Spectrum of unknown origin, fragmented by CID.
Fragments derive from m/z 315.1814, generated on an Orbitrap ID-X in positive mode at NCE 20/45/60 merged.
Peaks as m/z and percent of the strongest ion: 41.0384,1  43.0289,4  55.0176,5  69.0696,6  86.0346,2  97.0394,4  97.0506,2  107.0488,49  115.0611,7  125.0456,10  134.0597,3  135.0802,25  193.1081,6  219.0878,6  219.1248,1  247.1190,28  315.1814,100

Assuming [M+H]+, subtracting the adduct gives 315.1814 - 1.0073 = 314.1741 Da for the neutral.
Neutral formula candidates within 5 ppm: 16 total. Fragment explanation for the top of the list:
C17H22N4O2 -0.5 ppm, 100%
C17H30OS2 +1.0 ppm, 86%
C14H23FN4O3 -4.1 ppm, 78%
C10H19FN10O +4.4 ppm, 78%
Unlike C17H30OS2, C17H22N4O2 can explain m/z 97.0506, namely as C3H5N4+.
Best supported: C17H22N4O2, mass error -0.5 ppm, RDBE 9.
Product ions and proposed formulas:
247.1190 C12H15N4O2+, loss of C5H8
219.0878 C10H11N4O2+, loss of C7H12
193.1081 C9H13N4O+, loss of C8H10O
135.0802 C9H11O+, loss of C8H12N4O
125.0456 C4H5N4O+, loss of C13H18O
107.0488 C7H7O+, loss of C10H16N4O; hydroxybenzyl
69.0696 C5H9+, loss of C12H14N4O2
Rough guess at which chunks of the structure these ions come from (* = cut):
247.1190 *Nc1nc(=O)c(Cc2ccc(OCC)cc2)n[nH]1
219.0878 *Nc1nc(=O)c(Cc2ccc(O*)cc2)n[nH]1
193.1081 *Cc1n[nH]c(NC2CCCC2)nc1=O
135.0802 *Cc1ccc(OCC)cc1
Hence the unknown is c1cc(OCC)ccc1Cc1n[nH]c(NC2CCCC2)nc1=O, corresponding to C17H22N4O2.
